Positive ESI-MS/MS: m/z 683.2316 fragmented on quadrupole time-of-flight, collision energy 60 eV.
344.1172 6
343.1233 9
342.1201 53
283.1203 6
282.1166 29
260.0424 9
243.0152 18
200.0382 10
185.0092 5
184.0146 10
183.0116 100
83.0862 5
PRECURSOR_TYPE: [2M+H]+
Neutral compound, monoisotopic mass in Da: 341.1119
Formula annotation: C16H23NO3S2
Assign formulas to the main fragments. 342.1201 C16H24NO3S2+, 282.1166 C14H20NO3S+, 260.0424 C10H14NO3S2+, 243.0152 C10H11O3S2+, 200.0382 C8H10NO3S+, 183.0116 C8H7O3S+, 83.0862 C6H11+
Write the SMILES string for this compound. CCC1(CC)CN(C(=O)c2ccc(S(C)(=O)=O)cc2)CCS1
